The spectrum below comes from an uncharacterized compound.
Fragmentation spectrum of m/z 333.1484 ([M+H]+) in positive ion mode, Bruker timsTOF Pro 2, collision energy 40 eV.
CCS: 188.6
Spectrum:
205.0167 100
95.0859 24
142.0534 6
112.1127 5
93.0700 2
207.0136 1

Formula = C17H21ClN4O
Smiles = NCC1CCC(NC(=O)c2ccn(-c3ccc(Cl)cc3)n2)CC1
